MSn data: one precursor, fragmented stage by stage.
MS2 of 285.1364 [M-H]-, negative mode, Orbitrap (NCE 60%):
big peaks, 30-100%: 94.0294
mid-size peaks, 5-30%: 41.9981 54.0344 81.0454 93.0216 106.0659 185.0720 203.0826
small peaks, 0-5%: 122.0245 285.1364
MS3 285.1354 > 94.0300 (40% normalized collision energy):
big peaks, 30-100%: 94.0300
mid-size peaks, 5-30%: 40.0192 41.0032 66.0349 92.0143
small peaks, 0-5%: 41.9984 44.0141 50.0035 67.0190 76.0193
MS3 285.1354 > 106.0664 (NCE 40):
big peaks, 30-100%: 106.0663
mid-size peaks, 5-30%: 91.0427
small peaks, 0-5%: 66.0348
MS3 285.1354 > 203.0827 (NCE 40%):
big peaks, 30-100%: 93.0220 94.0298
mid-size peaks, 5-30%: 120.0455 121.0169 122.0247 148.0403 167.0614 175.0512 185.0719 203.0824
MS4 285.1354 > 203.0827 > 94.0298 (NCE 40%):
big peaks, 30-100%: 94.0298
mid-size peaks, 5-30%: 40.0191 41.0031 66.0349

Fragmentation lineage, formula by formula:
C15H17N4O2- -(C10H13N3O)-> C5H4NO-
C15H17N4O2- -(C8H9N3O2)-> C7H8N-
C15H17N4O2- -(C4H6N2)-> C11H11N2O2- -(C6H7NO)-> C5H4NO-
1. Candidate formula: C15H18N4O2
2. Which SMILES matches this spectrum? Cn1nccc1C1CCCCN1C(=O)c1ccc[nH]c1=O
